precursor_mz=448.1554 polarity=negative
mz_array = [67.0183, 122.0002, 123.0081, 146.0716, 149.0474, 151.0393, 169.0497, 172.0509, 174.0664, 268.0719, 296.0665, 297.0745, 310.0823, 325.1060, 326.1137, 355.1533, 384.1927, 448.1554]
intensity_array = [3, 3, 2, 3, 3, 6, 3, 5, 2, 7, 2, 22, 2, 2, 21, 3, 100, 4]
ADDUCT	[M-H]-
NEUTRAL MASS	449.1621
FORMULA	C21H27N3O6S
NEUTRAL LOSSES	O2S (sulfur dioxide) to 384.1927
SMILES	CCOc1cc(C(=O)Nc2ccc3c(c2)N(C)S(=O)(=O)N3C)cc(OCC)c1OCC
INSTRUMENT	Orbitrap ID-X
COLLISION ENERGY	NCE 15/20/60 merged
